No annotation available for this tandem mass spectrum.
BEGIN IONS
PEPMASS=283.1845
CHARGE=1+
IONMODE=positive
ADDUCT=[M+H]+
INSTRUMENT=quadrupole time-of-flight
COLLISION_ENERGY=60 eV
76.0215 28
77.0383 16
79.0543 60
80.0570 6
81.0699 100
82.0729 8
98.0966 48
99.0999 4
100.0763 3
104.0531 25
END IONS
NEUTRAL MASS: 282.1766
PRECURSOR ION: C15H27N2OS+
FRAGMENTS: 104.0531 C4H10NS+, 98.0966 C6H12N+, 81.0699 C6H9+, 79.0543 C6H7+, 77.0383 C6H5+, 76.0215 C2H6NS+
FORMULA: C15H26N2OS
RDBE: 4
GROUPS: amide; tertiary amine; thioether
SMILES: C=CCCC(=O)NCC1(N2CCSCC2)CCCC1
